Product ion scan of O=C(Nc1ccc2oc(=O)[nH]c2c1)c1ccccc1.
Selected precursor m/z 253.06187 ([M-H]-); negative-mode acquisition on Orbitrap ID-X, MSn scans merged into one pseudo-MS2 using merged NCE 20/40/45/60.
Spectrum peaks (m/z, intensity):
M/Z, norm. int., annotation
253.06175, 100, C14H9N2O3-
148.02761, 57, C7H4N2O2-
41.99822, 16, CNO-
175.01473, 11, C8H3N2O3-
119.02504, 4, C6H3N2O-
225.06681, 3, C13H9N2O2-
120.03289, 3, C6H4N2O-
